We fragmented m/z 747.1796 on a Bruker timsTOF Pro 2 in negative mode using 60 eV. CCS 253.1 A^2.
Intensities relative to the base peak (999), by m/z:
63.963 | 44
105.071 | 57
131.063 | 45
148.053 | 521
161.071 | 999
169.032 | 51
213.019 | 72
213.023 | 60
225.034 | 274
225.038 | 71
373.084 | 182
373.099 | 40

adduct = [2M-H]-
formula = C18H18N2O5S
precursor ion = C36H35N4O10S2-
smiles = Cc1cc(C(=O)O)cc(S(=O)(=O)N2CC(=O)N(C)c3ccccc32)c1C
name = 3,4-dimethyl-5-[(4-methyl-3-oxo-1,2,3,4-tetrahydroquinoxalin-1-yl)sulfonyl]benzoic acid
